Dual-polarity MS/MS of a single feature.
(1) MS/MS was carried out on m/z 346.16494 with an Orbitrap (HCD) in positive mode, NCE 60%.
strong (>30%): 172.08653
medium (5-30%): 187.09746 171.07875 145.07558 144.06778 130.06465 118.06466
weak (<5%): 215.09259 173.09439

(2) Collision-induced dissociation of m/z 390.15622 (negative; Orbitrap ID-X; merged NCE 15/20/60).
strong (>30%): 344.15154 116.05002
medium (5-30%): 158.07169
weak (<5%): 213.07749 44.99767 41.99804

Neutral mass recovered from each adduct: 345.1577 from 346.16494 as [M+H]+, 345.1580 from 390.15622 as [M+HCOO]-.
{"formula": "C20H19N5O", "fragments": "from the [M+HCOO]- precursor, 344.15154 C20H18N5O-, 158.07169 C9H8N3-, 116.05002 C8H6N-", "smiles": "Cn1nccc1-c1ccc(CNC(=O)Cn2ccc3ccccc32)cn1"}
